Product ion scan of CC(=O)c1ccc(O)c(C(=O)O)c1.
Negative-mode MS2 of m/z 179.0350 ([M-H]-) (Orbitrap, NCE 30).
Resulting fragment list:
93.0341 / 22
108.0212 / 4
120.0212 / 5
135.0447 / 100
179.0344 / 7
